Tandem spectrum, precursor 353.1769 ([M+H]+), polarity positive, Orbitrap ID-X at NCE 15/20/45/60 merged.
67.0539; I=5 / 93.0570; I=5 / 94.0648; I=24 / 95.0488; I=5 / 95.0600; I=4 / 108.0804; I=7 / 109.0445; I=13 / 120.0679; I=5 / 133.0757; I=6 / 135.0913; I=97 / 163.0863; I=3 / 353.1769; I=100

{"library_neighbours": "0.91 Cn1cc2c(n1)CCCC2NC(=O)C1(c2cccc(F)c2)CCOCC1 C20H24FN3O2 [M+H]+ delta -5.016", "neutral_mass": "352.1699", "formula": "C20H21FN4O", "fragments": "135.0913 C8H11N2+; 109.0445 C7H6F+; 94.0648 C6H8N+", "diagnostic_ions": "109.0445 = fluorobenzyl", "rdbe": "12", "smiles": "Cc1ccc(F)cc1C1(c2noc(C3CCc4cnn(C)c4C3)n2)CC1", "name": "6-{3-[1-(5-fluoro-2-methylphenyl)cyclopropyl]-1,2,4-oxadiazol-5-yl}-1-methyl-4,5,6,7-tetrahydro-1H-indazole"}
